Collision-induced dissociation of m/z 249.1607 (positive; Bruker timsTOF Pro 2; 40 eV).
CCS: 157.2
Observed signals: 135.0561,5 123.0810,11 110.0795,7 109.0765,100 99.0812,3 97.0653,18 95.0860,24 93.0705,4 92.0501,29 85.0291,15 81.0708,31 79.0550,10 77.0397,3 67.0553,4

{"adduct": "[M+H]+", "neutral_mass": "248.1525", "precursor_ion": "C14H21N2O2+", "fragments": "109.0765 C6H9N2+; 97.0653 C6H9O+; 95.0860 C7H11+; 92.0501 C6H6N+; 81.0708 C6H9+", "formula": "C14H20N2O2", "rdbe": "6", "groups": "amide, pyridine", "smiles": "Cc1ccc(NC(=O)CCC2CCCCO2)nc1"}
